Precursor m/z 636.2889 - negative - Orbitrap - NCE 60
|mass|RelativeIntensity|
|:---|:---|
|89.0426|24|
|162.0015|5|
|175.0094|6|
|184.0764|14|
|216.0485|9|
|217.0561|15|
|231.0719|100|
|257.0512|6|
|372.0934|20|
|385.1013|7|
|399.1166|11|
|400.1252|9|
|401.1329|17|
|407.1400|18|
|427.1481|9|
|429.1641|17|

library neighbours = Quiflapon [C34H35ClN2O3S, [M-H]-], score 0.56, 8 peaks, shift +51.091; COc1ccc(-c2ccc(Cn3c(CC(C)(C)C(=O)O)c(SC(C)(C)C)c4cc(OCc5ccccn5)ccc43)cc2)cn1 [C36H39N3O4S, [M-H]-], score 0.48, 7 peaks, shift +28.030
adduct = [M-H]-
candidate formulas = C38H43N3O4S (-2.0 ppm), C31H49ClN5O3PS (-3.2 ppm), C24H49FN3O13P (-4.0 ppm); 270 CHNOPSFCl formulas within 5 ppm
formula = C38H43N3O4S
fragments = 429.1641 C26H25N2O2S-; 427.1481 C26H23N2O2S-; 89.0426 C4H9S-
class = Organoheterocyclic compounds > Pyridines and derivatives > Phenylpyridines
name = Fiboflapon
smiles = CCOc1ccc(-c2ccc(Cn3c(CC(C)(C)C(=O)O)c(SC(C)(C)C)c4cc(OCc5ccc(C)cn5)ccc43)cc2)cn1
